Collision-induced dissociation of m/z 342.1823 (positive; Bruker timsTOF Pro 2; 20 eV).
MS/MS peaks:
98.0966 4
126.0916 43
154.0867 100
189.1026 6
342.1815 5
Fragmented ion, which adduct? [M+H]+. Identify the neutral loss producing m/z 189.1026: C8H11NO2. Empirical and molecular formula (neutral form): C19H23N3O3. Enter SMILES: Cc1nc(-c2ccc(NC(=O)CN3CCCCCC3=O)cc2)oc1C.
